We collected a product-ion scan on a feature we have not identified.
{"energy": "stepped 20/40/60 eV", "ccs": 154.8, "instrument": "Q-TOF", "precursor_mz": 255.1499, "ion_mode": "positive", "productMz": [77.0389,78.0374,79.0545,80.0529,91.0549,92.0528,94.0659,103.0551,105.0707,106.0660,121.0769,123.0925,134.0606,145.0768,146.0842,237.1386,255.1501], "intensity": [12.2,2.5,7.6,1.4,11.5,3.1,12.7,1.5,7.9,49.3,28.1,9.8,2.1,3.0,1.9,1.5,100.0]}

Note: [M+H]+ assumed; M = 255.1499 - 1.0073 = 254.1426 Da.
Formula: C16H18N2O, +2.8 ppm, RDBE 9 (one of 13 candidates at 10 ppm).
Which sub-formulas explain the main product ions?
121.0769 C7H9N2+, loss of C9H10O
106.0660 C7H8N+, loss of C9H11NO
94.0659 C6H8N+, loss of C10H11NO
91.0549 C7H7+, loss of C9H12N2O; benzyl/tropylium
77.0389 C6H5+, loss of C10H14N2O; phenyl
Hence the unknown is c1cccc(CCC(=O)NCc2ccc(C)nc2)c1, corresponding to C16H18N2O.
